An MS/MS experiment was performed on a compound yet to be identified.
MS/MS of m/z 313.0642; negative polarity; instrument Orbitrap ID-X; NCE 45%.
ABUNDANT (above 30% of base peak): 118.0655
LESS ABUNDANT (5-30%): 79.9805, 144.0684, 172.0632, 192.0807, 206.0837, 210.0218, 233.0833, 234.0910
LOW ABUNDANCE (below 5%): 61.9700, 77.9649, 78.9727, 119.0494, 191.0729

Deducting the [M-H]- adduct from the precursor gives 313.0642 + 1.0073 = 314.0715 Da.
Q: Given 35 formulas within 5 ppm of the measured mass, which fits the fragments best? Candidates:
C10H15N6O2PS 0.0 ppm, 91%
C9H11FN8O2S +1.6 ppm, 91%
C16H14N2O3S -3.3 ppm, 100%
C8H16ClFN6O2S -4.2 ppm, 88%
C12H16ClN4O2P +4.9 ppm, 84%
The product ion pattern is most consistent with C16H14N2O3S (mass error -3.3 ppm, RDBE 11).
Fragment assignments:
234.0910 C16H12NO-, loss of HNO2S
233.0833 C16H11NO-, loss of H2NO2S
192.0807 C14H10N-, loss of C2H3NO3S
118.0655 C8H8N-, loss of C8H5NO3S
79.9805 H2NO2S-, loss of C16H11NO
78.9727 HNO2S-, loss of C16H12NO
77.9649 NO2S-, loss of C16H13NO
61.9700 NOS-, loss of C16H13NO2
Assign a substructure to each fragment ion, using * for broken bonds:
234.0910 *c1ccc(-c2c(-c3ccccc3)noc2C)cc1
233.0833 *c1ccc(-c2c(-c3ccccc3)noc2C)cc1
79.9805 *S(N)(=O)=O
78.9727 *S(N)(=O)=O
Which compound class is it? Benzenoids > Benzene and substituted derivatives > Benzenesulfonamides
Result: Valdecoxib | C16H14N2O3S | Cc1onc(-c2ccccc2)c1-c1ccc(S(N)(=O)=O)cc1
